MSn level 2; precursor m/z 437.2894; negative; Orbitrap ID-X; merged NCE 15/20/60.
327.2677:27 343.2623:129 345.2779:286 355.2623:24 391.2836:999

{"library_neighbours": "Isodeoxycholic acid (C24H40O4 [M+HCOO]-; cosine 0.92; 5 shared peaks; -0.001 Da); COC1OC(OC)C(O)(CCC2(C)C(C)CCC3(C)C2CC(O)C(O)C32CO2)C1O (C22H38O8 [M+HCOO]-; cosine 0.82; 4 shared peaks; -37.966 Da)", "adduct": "[M+HCOO]-", "candidate_formulas": "C17H37FN6O3 (+0.2 ppm), C25H41FS (-0.3 ppm), C19H41ClN4O2 (-1.5 ppm), C24H40O4 (-3.7 ppm); 9 CHNOPSFCl formulas within 5 ppm", "formula": "C24H40O4", "class": "Steroids and steroid derivatives / Bile acids, alcohols and derivatives", "np_class": "Terpenoids / Steroids / Cholane steroids", "groups": "carboxylic acid, alcohol, steroid-type tetracycle", "smiles": "CC(CCC(=O)O)C1CCC2C3CCC4CC(O)CCC4(C)C3CC(O)C12C", "name": "Deoxycholic acid", "reported_from": "Homo sapiens"}
